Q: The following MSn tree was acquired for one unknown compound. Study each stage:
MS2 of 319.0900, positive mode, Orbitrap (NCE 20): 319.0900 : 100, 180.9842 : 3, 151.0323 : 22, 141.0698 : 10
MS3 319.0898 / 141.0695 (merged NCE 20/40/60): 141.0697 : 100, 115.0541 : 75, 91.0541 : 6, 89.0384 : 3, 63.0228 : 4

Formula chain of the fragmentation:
C19H15N2OS+, minus C8H6N2OS gives C11H9+
Q: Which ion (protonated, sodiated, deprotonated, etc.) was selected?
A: [M+H]+
Q: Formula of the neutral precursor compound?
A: C19H14N2OS
Q: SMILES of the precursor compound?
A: O=C(Cc1cccc2ccccc12)Nc1ccc2scnc2c1
